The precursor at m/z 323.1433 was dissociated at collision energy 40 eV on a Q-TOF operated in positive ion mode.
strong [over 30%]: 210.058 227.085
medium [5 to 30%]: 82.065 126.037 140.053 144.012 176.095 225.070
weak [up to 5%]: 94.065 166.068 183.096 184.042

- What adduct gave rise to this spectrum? [M+H]+
- Exact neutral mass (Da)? 322.1351
- What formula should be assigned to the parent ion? C16H23N2O3S+
- Annotated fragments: 227.085 C10H15N2O2S+, 225.070 C10H13N2O2S+, 210.058 C10H12NO2S+
- How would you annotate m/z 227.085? C10H15N2O2S+
- Which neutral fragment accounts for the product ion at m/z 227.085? C6H8O
- Formula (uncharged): C16H22N2O3S
- Unsaturation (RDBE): 7
- Annotated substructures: carboxylic acid, amide, piperidine, thiazole
- Structure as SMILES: Cc1nc(C2CCN(C(=O)CC3CCC3)CC2)sc1C(=O)O
